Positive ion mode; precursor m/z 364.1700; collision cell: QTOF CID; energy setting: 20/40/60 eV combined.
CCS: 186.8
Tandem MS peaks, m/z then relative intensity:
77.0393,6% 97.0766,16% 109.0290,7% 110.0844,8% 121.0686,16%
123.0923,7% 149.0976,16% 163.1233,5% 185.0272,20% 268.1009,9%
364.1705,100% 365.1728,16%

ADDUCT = [M+H]+
FORMULA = C18H25N3O3S
SMILES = CCOc1ccc(S(=O)(=O)N2CCCCC2c2nccn2CC)cc1
